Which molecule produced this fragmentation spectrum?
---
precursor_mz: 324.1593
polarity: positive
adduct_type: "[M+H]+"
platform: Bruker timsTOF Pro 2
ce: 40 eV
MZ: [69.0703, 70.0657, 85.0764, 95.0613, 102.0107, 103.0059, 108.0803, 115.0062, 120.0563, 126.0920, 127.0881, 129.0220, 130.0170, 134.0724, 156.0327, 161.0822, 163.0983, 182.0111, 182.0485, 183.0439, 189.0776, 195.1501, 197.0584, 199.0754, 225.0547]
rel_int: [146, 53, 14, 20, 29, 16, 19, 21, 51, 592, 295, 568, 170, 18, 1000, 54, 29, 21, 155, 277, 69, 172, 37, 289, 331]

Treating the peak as [M+H]+ leaves a neutral of 324.1593 - 1.0073 = 323.1520 Da.
Taking C15H22ClN5O from the 33 candidates at 10 ppm (+2.3 ppm error, RDBE 7).
Taking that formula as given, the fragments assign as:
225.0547 C9H10ClN4O+, loss of C6H13N
199.0754 C8H12ClN4+, loss of C7H11NO
156.0327 C6H7ClN3+, loss of C9H16N2O
127.0881 C6H11N2O+, loss of C9H12ClN3
126.0920 C7H12NO+, loss of C8H11ClN4
The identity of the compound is CN(C(=O)N1CCN(c2ncncc2Cl)CC1)C1CCCC1, formula C15H22ClN5O.
Positional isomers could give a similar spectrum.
